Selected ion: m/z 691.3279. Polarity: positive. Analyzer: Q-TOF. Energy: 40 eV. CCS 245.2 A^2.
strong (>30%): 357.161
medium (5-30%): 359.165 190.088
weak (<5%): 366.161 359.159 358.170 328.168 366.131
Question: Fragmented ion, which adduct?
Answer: [2M+Na]+
Question: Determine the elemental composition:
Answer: C18H23FN2O3
Question: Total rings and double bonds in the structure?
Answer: 8
Question: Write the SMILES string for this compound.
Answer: CC(=O)N1CCOCC1C(=O)NC1CCCC1c1ccc(F)cc1
